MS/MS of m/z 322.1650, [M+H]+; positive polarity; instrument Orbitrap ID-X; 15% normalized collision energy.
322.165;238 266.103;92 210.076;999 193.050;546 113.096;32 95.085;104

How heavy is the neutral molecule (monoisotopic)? 321.1576. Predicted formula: C17H23NO5. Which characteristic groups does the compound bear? amide; methoxy; benzene ring. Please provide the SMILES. COc1cc(C(=O)NC2CCOC(C)(C)C2)cc2c1OCCO2.
